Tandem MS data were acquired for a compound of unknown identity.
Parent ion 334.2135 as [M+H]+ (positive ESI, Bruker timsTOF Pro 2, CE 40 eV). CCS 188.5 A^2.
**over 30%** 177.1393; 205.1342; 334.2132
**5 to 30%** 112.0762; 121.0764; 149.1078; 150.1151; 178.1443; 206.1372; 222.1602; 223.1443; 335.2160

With [M+H]+ as the ion type, we get M = 334.2135 - 1.0073 = 333.2062.
Mass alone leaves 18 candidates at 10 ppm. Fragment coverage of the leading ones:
C11H27N9OS +0.9 ppm, 59%
C18H27N3O3 +2.9 ppm, 90%
C12H28N7O2P +6.0 ppm, 63%
C11H24FN9O2 +7.6 ppm, 88%
C13H25F2N7O -7.9 ppm, 59%
On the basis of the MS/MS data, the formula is C18H27N3O3 (+2.9 ppm; 7 rings and double bonds).
Fragment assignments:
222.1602 C12H20N3O+, loss of C6H8O2
205.1342 C12H17N2O+, loss of C6H11NO2
177.1393 C11H17N2+, loss of C7H11NO3
150.1151 C9H14N2+, loss of C9H14NO3
149.1078 C9H13N2+, loss of C9H15NO3
121.0764 C7H9N2+, loss of C11H19NO3
112.0762 C6H10NO+, loss of C12H18N2O2
Fragment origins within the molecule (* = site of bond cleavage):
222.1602 *NC(=O)Cc1c(C)nc(C(C)CC)nc1C
205.1342 *C(=O)Cc1c(C)nc(C(C)CC)nc1C
177.1393 *Cc1c(C)nc(C(C)CC)nc1C
121.0764 *Cc1c(C)nc(*)nc1C
Annotation: CCC(C)c1nc(C)c(CC(=O)NC2CCC(C(=O)O)C2)c(C)n1, C18H27N3O3
